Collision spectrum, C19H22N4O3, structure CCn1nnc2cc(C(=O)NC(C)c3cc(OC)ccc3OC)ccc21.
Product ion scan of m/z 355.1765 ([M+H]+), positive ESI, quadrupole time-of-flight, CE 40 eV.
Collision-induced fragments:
strong (>30%): 150.068 165.092
medium (5-30%): 105.071 135.081 135.045 118.030 174.068 163.062
weak (<5%): 120.058 191.093 103.055
